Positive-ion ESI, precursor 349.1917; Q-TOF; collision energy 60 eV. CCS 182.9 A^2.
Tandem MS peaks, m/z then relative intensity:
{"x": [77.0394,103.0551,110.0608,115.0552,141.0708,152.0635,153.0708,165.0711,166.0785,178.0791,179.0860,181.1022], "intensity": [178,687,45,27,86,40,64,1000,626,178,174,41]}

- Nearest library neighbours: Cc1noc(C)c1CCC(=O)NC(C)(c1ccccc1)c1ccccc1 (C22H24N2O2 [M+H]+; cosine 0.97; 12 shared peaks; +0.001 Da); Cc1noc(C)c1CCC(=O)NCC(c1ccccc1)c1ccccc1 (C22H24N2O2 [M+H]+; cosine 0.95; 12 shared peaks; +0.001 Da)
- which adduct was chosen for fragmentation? [M+H]+
- Calculate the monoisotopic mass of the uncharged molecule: 348.1838
- From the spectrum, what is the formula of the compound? C22H24N2O2
- Identify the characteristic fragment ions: 77.0394 = phenyl
- Annotation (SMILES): Cc1noc(C)c1CCC(=O)NC(Cc1ccccc1)c1ccccc1
